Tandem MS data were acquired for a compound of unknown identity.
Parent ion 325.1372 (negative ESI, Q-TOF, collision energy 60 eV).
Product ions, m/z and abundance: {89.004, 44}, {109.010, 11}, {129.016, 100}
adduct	[M-H]-
neutral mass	326.1442
precursor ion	C16H19F2N2O3-
fragments	129.016 C6H3F2O-, 109.010 C6H2FO-
formula	C16H20F2N2O3
rdbe	7
groups	amide; phenol; benzene ring; aryl fluoride
smiles	O=C(NCCC(=O)N1CCCCCC1)c1c(O)cc(F)cc1F
